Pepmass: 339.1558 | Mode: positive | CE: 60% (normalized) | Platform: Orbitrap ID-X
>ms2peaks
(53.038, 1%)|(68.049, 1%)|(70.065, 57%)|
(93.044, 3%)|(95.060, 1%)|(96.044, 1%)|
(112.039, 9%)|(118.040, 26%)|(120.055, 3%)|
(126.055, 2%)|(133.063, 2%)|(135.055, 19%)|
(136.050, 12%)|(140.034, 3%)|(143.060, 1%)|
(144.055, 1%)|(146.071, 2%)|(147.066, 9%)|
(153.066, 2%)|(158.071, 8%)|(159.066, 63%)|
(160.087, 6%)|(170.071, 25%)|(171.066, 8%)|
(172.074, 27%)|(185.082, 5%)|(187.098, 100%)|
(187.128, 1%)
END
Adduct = [M+H]+
Candidate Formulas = C17H26N2OS2 (-0.4 ppm), C17H18N6O2 (-1.8 ppm), C10H23FN8S2 (+4.2 ppm), C11H24Cl2N8 (-4.7 ppm); 27 CHNOPSFCl formulas within 5 ppm
Formula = C17H18N6O2
Smiles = CNC(=O)c1cc(OC2CCN(c3ncnc4[nH]ccc34)C2)ccn1
